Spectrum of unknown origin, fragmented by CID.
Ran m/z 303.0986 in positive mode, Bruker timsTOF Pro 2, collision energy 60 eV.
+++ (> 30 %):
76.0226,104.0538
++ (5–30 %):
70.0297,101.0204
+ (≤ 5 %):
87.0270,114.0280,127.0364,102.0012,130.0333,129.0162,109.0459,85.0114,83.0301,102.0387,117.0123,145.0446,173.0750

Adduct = [M+H]+
Neutral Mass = 302.0901
Precursor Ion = C13H17F2N2O2S+
Formula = C13H16F2N2O2S
Rdbe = 6
Name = N-[2-(2,4-difluorophenoxy)ethyl]thiomorpholine-4-carboxamide
Smiles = O=C(NCCOc1ccc(F)cc1F)N1CCSCC1
